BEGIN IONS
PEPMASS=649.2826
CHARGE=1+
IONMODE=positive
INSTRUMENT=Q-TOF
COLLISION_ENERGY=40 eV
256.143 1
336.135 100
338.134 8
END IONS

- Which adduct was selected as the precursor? [2M+Na]+
- Formula: C14H23N3O3S
